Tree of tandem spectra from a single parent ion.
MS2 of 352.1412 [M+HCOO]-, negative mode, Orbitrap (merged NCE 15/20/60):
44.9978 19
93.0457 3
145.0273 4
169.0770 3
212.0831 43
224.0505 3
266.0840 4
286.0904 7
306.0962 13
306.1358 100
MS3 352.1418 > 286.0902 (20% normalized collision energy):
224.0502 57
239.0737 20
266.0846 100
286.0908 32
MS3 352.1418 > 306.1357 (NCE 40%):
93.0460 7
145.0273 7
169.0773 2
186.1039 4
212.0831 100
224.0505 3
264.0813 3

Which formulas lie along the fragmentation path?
C18H18N5O3- -(CH2O2)-> C17H16N5O-
{"formula": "C17H17N5O", "smiles": "Cc1cnc(C(=O)Nc2cccc(-c3nc(C)c(C)[nH]3)c2)cn1"}
